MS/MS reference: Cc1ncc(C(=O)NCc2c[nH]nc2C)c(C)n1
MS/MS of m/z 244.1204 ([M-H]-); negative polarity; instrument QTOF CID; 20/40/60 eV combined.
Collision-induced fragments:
Strong (above 30% of base peak): [244.1205 / 150.0673 / 107.0616]
Medium (5-30%): [81.0455]
Weak (below 5%): [136.0518 / 108.0564]
CCS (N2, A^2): 161.0
